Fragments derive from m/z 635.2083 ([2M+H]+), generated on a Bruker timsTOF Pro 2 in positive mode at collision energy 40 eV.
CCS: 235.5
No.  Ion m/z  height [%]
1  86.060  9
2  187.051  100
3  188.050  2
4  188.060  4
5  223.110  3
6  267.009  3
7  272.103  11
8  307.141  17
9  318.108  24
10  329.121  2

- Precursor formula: C30H31N6O10+
- Formula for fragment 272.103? C14H14N3O3+
- Identify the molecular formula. C15H15N3O5
- Sum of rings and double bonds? 10
- Candidate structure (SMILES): Cc1nc(-c2cccc(C(=O)N3CCOCC3C(=O)O)c2)no1
